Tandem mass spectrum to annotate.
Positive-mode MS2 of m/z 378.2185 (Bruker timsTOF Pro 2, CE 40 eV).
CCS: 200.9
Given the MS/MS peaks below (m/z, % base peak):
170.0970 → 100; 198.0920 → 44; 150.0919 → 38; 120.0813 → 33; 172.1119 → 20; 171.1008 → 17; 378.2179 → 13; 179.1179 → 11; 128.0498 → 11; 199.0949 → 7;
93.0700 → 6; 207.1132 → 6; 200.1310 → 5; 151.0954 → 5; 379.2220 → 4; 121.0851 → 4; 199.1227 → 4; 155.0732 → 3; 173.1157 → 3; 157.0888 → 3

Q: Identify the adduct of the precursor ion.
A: [M+H]+
Q: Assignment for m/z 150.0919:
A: C9H12NO+
Q: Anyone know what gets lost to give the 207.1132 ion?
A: C12H13N
Q: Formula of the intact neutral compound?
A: C23H27N3O2
Q: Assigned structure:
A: n1cc(C)c(OC)c(C)c1CN(C)C(=O)c1cc(C(C)C)nc2ccccc12
Q: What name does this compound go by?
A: N-[(4-methoxy-3,5-dimethylpyridin-2-yl)methyl]-N-methyl-2-(propan-2-yl)quinoline-4-carboxamide
